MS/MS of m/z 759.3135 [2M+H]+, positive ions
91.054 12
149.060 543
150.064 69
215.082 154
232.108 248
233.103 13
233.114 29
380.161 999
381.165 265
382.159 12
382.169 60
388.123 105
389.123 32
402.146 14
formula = C21H21N3O4
fragments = 380.161 C21H22N3O4+, 232.108 C12H14N3O2+, 149.060 C9H9O2+
smiles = CC(NC(=O)CCCc1nc2ccccc2c(=O)[nH]1)c1ccc2c(c1)OCO2
instrument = Bruker timsTOF Pro 2
collision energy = 20/40/60 eV combined
ccs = 253.9
